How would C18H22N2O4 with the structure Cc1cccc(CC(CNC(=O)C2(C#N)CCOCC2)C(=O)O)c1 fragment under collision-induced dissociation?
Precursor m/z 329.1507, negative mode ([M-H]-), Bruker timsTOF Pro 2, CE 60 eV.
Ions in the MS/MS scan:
"90.0340","12" <C6H4N->
"108.0452","100" <C6H6NO->
"110.0607","63" <C6H8NO->
